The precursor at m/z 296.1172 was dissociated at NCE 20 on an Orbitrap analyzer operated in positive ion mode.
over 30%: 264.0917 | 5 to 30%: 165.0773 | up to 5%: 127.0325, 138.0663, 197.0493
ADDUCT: [M+H]+
FORMULA: C12H17N5O2S
FRAGMENTS: 264.0917 C11H14N5OS+
NEUTRAL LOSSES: CH4O (methanol) to 264.0917
RDBE: 7
SMILES: COC(C)(C)c1nsc(NCc2nc(C)cc(=O)[nH]2)n1
